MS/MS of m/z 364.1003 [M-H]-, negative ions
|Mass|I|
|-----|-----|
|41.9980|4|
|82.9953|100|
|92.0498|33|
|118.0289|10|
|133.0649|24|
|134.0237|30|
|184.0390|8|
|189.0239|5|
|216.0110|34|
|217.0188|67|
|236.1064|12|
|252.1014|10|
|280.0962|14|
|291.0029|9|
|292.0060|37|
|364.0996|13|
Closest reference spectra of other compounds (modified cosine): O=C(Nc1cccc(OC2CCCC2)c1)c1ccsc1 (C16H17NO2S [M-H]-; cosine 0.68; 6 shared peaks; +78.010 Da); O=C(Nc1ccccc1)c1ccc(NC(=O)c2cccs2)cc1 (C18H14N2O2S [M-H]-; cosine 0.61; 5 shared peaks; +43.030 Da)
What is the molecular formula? C21H19NO3S
Which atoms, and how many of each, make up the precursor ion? C21H18NO3S-
Characteristic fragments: 41.9980 = cyanate
Compound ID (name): N-[3-[2-(3,4-dimethylphenyl)-2-oxoethoxy]phenyl]thiophene-2-carboxamide
Please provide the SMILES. Cc1ccc(C(=O)COc2cccc(NC(=O)c3cccs3)c2)cc1C
MS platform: Orbitrap ID-X
Collision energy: NCE 30
